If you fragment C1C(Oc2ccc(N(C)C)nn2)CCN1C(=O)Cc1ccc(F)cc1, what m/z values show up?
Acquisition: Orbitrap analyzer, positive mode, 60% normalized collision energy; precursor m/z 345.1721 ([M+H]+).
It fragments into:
<mz_array>206.0976 140.0815 125.0705 125.0580 111.0675 109.0445 97.0393 80.0128 70.0648</mz_array>
<intensity_array>24 438 20 62 25 108 30 24 999</intensity_array>
<ion>"C12H13FNO+" "C6H10N3O+" "" "C5H7N3O+" "" "C7H6F+" "C4H5N2O+" "C4H2NO+" "C4H8N+"</ion>
